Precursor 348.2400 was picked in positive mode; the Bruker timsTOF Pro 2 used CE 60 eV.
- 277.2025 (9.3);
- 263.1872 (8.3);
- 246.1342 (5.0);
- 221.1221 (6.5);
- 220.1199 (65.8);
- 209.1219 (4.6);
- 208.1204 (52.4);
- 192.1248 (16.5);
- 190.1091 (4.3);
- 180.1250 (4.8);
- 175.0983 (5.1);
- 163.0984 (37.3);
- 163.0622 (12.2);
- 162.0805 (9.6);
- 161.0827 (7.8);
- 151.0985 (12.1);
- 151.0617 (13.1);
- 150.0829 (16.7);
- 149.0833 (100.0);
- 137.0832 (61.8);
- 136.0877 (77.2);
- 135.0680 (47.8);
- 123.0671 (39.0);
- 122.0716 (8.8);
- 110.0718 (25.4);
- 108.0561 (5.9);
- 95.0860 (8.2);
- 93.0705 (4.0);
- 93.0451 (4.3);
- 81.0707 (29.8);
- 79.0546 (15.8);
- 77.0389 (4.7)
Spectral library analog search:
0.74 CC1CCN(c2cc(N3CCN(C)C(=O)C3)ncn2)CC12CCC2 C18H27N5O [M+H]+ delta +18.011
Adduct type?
[M+H]+
Candidate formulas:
C15H30FN5O3 (-1.6 ppm), C18H29N5O2 (+1.7 ppm), C17H33NO6 (+5.6 ppm); 14 CHNOPSFCl formulas within 10 ppm
Empirical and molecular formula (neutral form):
C18H29N5O2
MS2 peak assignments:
220.1199 C10H14N5O+, 149.0833 C7H9N4+, 136.0877 C7H10N3+
Loss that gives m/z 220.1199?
C8H16O
Which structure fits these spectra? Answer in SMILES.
c1(NCC2CCCOC2C(C)C)cc(N2CCN(C)C(=O)C2)ncn1
